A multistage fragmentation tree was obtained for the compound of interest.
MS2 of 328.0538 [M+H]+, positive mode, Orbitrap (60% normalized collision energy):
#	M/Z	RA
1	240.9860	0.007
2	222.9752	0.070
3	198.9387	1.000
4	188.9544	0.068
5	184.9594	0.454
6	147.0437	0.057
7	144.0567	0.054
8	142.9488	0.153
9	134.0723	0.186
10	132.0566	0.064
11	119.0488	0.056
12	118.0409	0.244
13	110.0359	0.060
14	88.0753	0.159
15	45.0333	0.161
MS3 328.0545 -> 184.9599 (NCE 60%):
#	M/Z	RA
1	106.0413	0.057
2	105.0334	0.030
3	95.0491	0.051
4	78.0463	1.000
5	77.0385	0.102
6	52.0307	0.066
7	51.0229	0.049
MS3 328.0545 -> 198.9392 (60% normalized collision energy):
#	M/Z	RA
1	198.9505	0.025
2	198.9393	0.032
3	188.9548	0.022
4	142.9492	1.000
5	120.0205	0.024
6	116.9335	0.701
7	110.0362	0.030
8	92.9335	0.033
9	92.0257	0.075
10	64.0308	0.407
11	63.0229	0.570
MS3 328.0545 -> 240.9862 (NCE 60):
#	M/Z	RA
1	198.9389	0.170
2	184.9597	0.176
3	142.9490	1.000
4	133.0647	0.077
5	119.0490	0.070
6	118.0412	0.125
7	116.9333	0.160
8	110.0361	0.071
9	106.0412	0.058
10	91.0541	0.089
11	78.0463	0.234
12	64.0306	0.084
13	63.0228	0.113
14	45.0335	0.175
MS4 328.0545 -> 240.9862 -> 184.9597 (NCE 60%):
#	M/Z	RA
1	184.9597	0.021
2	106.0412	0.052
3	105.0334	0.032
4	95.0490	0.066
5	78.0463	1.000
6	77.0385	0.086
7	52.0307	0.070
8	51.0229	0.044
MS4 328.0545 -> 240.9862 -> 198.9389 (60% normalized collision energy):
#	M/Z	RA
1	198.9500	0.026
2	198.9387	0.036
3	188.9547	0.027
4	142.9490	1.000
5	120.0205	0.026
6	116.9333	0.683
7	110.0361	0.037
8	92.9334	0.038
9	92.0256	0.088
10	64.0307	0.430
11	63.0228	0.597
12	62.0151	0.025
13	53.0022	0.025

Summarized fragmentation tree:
C14H19BrNO3+ -(C7H13NO2)-> C7H6BrO+
C14H19BrNO3+ -(C7H15NO)-> C7H4BrO2+
C14H19BrNO3+ -(C4H9NO)-> C10H10BrO2+ -(C3H4O)-> C7H6BrO+
C14H19BrNO3+ -(C4H9NO)-> C10H10BrO2+ -(C3H6)-> C7H4BrO2+
Formula	C14H18BrNO3
Smiles	C1COCCN1C(=O)c1cc(Br)ccc1OCCC
